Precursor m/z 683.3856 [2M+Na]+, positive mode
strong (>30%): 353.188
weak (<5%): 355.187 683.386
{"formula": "C16H30N2O3S", "precursor_ion": "C32H60N4NaO6S2+", "instrument": "Bruker timsTOF Pro 2", "collision_energy": "20 eV", "ccs": "261.6"}
